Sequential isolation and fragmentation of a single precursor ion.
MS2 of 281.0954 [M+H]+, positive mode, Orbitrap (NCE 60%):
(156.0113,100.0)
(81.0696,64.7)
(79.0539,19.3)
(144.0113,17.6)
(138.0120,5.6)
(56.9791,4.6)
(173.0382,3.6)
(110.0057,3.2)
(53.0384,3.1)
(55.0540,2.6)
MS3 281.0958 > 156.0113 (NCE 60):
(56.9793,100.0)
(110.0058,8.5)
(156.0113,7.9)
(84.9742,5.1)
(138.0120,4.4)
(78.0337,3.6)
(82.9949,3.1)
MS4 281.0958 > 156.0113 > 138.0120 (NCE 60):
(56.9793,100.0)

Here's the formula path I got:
C13H17N2O3S+ -(C7H11NO)-> C6H6NO2S+
Neutral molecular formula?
C13H16N2O3S
Any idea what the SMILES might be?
O=C(O)c1csc(CCNC(=O)C2CC=CCC2)n1
